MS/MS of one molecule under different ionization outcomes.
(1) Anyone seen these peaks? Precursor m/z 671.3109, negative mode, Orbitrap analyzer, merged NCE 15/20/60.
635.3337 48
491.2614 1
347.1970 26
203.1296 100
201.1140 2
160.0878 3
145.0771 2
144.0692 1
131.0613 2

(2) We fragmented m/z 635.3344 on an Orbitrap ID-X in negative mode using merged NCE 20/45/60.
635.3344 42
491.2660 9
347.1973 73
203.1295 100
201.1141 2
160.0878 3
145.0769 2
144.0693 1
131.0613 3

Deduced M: 636.3415 from 671.3109 as [M+Cl]-, 636.3417 from 635.3344 as [M-H]-.
Question: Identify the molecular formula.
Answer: C38H40N10
Question: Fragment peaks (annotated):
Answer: from the [M+Cl]- precursor, 635.3337 C38H39N10-; 347.1970 C20H23N6-; 160.0878 C9H10N3-
Question: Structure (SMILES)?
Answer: Cc1ccc2nc(CN(CCN(Cc3nc4ccc(C)cc4[nH]3)Cc3nc4ccc(C)cc4[nH]3)Cc3nc4ccc(C)cc4[nH]3)[nH]c2c1
